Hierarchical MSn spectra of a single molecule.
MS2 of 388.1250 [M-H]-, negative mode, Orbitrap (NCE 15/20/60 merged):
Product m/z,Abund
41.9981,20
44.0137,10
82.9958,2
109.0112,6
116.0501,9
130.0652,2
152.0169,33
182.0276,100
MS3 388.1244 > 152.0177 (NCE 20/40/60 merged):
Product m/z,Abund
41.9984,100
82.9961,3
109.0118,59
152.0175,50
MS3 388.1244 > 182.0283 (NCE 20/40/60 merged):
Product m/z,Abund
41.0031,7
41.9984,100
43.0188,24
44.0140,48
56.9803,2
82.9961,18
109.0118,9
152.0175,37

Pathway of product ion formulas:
C18H19FN5O2S- -(C11H13FN4O)-> C7H6NOS-
C18H19FN5O2S- -(C10H11FN4)-> C8H8NO2S-
What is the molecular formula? C18H20FN5O2S
Please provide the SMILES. Cc1c(NC(=O)NC(CCO)c2cccs2)nnn1Cc1ccccc1F
